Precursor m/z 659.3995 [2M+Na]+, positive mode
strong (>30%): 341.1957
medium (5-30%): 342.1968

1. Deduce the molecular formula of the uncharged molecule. C17H26N4O2
2. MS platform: Bruker timsTOF Pro 2
3. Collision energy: 60 eV
4. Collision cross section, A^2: 245.6
